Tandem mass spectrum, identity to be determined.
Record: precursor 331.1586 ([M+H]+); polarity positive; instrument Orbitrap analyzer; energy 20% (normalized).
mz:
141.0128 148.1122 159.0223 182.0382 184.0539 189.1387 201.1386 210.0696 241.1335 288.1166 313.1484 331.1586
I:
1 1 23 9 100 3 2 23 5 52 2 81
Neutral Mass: 330.1514
Precursor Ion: C17H23N4OS+
Fragments: 288.1166 C15H18N3OS+, 210.0696 C9H12N3OS+, 189.1387 C12H17N2+, 184.0539 C7H10N3OS+, 182.0382 C7H8N3OS+
Formula: C17H22N4OS
Rdbe: 9
Groups: amide; aniline nitrogen; benzene ring; piperazine; thiazole
Smiles: CNc1nc(C(=O)N2CCN(c3cccc(C)c3C)CC2)cs1
